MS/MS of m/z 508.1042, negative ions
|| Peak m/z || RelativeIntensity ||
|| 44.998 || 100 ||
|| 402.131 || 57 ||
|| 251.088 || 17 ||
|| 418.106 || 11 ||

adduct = [M+HCOO]-
formula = C24H19BFNO5S
smiles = O=C1SC(=Cc2ccc(OCc3cccc(B(O)O)c3)cc2)C(=O)N1Cc1ccc(F)cc1
instrument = Orbitrap ID-X
collision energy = NCE 20
